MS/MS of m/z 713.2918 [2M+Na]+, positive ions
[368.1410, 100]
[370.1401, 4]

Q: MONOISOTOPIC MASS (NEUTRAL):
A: 345.1511
Q: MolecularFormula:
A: C18H23N3O2S
Q: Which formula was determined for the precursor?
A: C36H46N6NaO4S2+
Q: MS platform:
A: Bruker timsTOF Pro 2
Q: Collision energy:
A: 40 eV
Q: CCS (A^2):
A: 261.6
